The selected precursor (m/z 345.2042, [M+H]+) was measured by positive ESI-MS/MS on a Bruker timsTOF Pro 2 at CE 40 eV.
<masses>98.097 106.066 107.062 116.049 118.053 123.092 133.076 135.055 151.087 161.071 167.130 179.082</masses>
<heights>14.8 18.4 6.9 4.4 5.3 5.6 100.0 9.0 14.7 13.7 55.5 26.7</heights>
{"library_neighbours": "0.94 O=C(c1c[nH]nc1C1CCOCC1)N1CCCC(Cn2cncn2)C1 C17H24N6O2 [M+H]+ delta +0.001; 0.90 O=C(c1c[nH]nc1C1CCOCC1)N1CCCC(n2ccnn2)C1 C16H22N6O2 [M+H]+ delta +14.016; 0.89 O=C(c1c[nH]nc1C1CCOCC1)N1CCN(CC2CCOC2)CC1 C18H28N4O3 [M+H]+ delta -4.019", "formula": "C17H24N6O2", "fragments": "179.082 C9H11N2O2+; 167.130 C8H15N4+; 161.071 C9H9N2O+; 151.087 C8H11N2O+; 135.055 C7H7N2O+; 133.076 C8H9N2+; 106.066 C7H8N+; 98.097 C6H12N+", "groups": "amide, piperidine, pyrazole", "smiles": "O=C(c1c[nH]nc1C1CCOCC1)N1CCCC(Cn2ccnn2)C1"}
